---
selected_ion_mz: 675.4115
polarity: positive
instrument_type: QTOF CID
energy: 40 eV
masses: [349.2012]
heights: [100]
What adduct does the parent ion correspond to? [2M+Na]+
Mass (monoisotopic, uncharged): 326.2107
From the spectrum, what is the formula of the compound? C19H26N4O
